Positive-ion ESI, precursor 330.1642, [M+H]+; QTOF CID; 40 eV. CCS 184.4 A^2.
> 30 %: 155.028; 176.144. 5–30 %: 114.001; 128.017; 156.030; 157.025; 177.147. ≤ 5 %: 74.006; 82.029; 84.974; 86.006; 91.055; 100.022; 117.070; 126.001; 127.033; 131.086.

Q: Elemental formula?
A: C18H23N3OS
Q: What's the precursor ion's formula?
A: C18H24N3OS+
Q: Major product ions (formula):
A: 176.144 C12H18N+; 155.028 C6H7N2OS+; 128.017 C5H6NOS+; 91.055 C7H7+
Q: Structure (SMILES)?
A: O=C(c1c(C)nsc1NC)N1CCC(Cc2ccccc2)CC1
